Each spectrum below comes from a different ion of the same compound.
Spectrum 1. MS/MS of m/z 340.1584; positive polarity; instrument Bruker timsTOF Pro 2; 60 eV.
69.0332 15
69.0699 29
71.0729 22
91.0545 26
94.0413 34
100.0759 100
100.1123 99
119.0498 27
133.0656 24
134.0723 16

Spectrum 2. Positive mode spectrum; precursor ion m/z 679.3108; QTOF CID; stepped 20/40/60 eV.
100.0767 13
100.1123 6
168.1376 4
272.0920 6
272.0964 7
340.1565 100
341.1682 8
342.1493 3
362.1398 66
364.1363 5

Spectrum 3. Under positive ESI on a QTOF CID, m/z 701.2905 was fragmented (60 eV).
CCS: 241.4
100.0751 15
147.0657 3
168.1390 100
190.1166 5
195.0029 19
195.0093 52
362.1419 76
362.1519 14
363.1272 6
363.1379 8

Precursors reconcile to 339.1511 from 340.1584 as [M+H]+; 339.1518 from 679.3108 as [2M+H]+; 339.1506 from 701.2905 as [2M+Na]+.
Q: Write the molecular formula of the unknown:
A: C17H25NO4S
Q: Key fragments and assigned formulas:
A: from the [2M+Na]+ precursor, 195.0093 C7H8NaO3S+; 168.1390 C10H18NO+; 100.0751 C5H10NO+
Q: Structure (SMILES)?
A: CC(C1CC1)N(C)C(=O)CCCOc1ccc(S(C)(=O)=O)cc1
